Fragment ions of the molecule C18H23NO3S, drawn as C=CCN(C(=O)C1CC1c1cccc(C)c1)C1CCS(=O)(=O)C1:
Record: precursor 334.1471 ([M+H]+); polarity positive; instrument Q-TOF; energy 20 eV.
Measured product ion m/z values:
159.0812	100
176.0746	12
131.0857	10
141.0704	7
144.0579	3
